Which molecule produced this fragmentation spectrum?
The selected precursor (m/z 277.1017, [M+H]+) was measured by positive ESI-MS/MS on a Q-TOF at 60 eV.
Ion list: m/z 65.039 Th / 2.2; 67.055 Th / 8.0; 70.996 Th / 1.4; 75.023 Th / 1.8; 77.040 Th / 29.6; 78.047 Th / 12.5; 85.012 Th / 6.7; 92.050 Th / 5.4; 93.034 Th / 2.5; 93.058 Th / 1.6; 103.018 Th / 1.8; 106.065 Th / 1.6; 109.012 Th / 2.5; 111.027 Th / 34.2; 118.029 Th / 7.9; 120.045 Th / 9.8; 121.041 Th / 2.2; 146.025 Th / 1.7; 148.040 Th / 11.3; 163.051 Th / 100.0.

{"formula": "C14H16N2O2S", "smiles": "COc1ccc(C(N)=O)cc1NCCc1cccs1"}
